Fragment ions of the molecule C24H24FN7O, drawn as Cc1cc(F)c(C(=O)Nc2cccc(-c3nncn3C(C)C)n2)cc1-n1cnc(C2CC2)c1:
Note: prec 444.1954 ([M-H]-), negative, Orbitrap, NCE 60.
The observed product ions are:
30-100%: 107.061; 195.092 | 5-30%: 215.098 | 0-5%: 186.042
